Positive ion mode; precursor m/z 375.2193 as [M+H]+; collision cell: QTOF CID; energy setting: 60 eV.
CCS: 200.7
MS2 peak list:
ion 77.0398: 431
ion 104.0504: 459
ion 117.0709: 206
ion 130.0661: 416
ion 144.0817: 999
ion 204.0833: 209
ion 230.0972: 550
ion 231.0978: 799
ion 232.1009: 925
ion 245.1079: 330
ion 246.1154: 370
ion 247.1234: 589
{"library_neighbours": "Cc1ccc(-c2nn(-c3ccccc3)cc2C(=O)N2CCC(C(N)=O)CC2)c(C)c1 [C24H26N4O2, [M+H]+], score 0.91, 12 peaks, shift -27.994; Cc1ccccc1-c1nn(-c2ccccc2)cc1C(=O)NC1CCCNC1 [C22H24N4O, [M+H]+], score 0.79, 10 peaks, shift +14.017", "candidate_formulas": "C13H27FN10S (-1.2 ppm), C15H28ClFN8 (+2.9 ppm), C23H26N4O (+3.6 ppm); 52 CHNOPSFCl formulas within 10 ppm", "formula": "C23H26N4O", "fragments": "247.1234 C17H15N2+, 232.1009 C16H12N2+, 230.0972 C17H12N+", "diagnostic_ions": "77.0398 = phenyl", "smiles": "Cc1ccc(-c2nn(-c3ccccc3)cc2C(=O)N(C)C2CCNC2)c(C)c1", "name": "3-(2,4-dimethylphenyl)-N-methyl-1-phenyl-N-(pyrrolidin-3-yl)-1H-pyrazole-4-carboxamide"}
